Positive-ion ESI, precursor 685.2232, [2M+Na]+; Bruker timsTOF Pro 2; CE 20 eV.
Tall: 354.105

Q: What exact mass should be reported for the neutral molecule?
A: 331.1168
Q: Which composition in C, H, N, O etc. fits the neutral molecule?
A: C16H17N3O5
